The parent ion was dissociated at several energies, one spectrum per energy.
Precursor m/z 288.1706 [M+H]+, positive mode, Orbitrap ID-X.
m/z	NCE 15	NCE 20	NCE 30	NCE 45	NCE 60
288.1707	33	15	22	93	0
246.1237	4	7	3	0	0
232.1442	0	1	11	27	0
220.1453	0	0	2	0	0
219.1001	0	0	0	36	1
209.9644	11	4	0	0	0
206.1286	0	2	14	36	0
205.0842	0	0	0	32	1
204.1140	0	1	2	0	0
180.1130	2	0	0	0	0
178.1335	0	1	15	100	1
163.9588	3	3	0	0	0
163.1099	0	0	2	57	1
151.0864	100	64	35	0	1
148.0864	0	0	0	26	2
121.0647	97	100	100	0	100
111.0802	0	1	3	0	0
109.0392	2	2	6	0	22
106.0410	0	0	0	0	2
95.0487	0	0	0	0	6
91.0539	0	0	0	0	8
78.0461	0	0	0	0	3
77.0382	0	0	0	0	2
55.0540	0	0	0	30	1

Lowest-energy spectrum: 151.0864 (C8H11N2O+) on top. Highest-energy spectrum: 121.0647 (C8H9O+) on top.
MolecularFormula: C16H21N3O2. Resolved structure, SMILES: COc1ccc(CNC(=O)c2cnn(C(C)C)c2C)cc1.
